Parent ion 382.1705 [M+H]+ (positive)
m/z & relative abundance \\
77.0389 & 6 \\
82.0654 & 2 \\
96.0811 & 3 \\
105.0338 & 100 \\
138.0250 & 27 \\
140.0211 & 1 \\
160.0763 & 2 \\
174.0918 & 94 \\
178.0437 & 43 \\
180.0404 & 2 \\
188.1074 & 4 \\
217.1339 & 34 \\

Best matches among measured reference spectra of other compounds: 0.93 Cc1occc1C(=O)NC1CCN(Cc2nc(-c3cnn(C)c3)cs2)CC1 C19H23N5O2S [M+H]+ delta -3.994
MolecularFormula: C20H23N5OS
Exercise: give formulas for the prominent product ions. 217.1339 C13H17N2O+; 178.0437 C8H8N3S+; 174.0918 C11H12NO+; 138.0250 C6H6N2S+; 105.0338 C7H5O+
Which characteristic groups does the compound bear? amide, tertiary amine, benzene ring, piperidine, pyrazole, thiazole
Can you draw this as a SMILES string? Cn1cc(-c2csc(CN3CCC(NC(=O)c4ccccc4)CC3)n2)cn1
Which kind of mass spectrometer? Bruker timsTOF Pro 2
Energy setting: 40 eV
CCS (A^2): 195.4
